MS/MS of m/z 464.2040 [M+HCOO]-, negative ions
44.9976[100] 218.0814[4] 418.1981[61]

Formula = C21H29N3O6
Smiles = O(C)c1ccc(N2CC(NC(=O)N3CCC(C(=O)OCC)CC3)CC2=O)cc1OC
Instrument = Orbitrap ID-X
Collision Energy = NCE 20
